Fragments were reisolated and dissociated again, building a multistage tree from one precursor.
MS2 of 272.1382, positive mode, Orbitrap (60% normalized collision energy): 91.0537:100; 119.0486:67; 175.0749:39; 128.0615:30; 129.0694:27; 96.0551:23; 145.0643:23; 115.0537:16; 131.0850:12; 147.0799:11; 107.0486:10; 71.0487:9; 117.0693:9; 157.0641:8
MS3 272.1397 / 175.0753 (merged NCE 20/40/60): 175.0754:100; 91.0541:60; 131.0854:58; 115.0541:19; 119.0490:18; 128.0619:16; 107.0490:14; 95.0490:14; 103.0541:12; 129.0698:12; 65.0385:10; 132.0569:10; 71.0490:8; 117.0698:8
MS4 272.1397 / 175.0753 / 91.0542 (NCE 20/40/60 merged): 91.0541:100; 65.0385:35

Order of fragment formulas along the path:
C15H18N3O2+, minus C4H7N3 gives C11H11O2+, minus C4H4O2 gives C7H7+
Q: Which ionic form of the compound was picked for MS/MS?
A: [M+H]+
Q: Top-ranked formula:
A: C15H17N3O2
Q: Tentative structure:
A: Cn1cc(NC(=O)c2cccc(C3CCOC3)c2)cn1
